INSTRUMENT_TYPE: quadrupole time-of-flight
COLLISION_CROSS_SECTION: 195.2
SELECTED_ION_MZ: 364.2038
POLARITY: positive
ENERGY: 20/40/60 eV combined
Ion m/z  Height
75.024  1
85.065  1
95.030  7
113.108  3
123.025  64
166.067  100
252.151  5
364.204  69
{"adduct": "[M+H]+", "formula": "C19H26FN3O3", "smiles": "O=C(NCCN1CCN(C(=O)C2CCCOC2)CC1)c1ccccc1F"}
